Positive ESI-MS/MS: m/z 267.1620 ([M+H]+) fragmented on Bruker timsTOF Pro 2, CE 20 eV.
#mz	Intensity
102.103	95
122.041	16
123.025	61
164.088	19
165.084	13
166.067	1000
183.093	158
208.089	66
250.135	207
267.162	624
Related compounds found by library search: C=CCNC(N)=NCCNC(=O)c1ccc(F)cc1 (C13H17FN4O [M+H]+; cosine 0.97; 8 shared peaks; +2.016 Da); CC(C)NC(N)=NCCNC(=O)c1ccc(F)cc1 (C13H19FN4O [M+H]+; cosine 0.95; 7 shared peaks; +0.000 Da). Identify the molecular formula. C13H19FN4O. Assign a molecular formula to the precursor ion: C13H20FN4O+. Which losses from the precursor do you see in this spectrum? H3N (ammonia) to 250.135. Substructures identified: amide, guanidine, benzene ring, aryl fluoride. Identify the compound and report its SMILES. CCCNC(N)=NCCNC(=O)c1ccc(F)cc1.
